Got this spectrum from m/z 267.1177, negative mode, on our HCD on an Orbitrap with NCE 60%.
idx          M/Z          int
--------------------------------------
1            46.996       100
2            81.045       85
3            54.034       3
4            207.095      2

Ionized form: [M-H]-. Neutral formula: C13H20N2O2S. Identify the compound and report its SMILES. c1(C)cnn(C2(C(=O)O)CCC(CSC)CC2)c1.
